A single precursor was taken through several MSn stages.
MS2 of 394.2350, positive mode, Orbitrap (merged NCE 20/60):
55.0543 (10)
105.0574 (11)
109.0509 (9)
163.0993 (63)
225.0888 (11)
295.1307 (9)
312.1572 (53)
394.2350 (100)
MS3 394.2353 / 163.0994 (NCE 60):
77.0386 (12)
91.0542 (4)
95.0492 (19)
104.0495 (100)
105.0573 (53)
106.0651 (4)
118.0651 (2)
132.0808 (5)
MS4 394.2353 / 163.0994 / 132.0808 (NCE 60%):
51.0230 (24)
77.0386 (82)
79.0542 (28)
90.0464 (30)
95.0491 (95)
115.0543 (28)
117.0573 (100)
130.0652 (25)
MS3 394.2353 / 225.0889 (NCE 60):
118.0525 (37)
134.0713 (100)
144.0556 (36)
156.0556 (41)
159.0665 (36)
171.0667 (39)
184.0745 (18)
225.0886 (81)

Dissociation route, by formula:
C21H28N7O+, minus C11H15N6 gives C10H13NO+, minus CH3O gives C9H10N+
C21H28N7O+, minus C10H19NO gives C11H9N6+
The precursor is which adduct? [M+H]+. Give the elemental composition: C21H27N7O. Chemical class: Morpholines. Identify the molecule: Reversine. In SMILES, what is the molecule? c1cc(N2CCOCC2)ccc1Nc1nc(NC2CCCCC2)c2[nH]cnc2n1.
